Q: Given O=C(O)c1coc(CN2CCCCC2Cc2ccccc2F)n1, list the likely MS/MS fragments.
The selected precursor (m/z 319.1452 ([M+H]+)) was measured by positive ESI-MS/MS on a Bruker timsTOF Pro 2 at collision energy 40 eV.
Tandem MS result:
+, <5%:
123.059 [C8H8F+] 135.060 [C9H8F+] 147.059 [C10H8F+] 207.132
++, 5-30%:
84.080 [C5H10N+] 109.044 [C7H6F+]
+++, >30%:
206.134 [C13H17FN+]
CCS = 168.7
